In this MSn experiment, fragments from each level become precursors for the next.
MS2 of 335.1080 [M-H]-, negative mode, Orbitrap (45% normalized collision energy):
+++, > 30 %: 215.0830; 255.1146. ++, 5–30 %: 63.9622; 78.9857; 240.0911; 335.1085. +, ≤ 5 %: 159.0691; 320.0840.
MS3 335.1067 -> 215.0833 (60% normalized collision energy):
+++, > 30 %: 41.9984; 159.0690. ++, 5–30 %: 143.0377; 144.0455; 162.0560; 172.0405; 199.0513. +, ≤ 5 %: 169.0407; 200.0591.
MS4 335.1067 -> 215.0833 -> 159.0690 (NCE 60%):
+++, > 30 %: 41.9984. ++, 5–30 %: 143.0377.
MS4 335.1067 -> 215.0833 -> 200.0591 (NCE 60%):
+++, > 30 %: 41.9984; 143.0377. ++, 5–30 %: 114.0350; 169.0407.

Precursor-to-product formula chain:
C16H19N2O4S- -(C4H8O2S)-> C12H11N2O2- -(C2H2NO)-> C10H9NO-
C16H19N2O4S- -(C4H8O2S)-> C12H11N2O2- -(CH3)-> C11H8N2O2-
1. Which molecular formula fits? C16H20N2O4S
2. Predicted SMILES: CC1(C)C(=O)Nc2ccc(C(=O)N3CCC(S(C)(=O)=O)C3)cc21
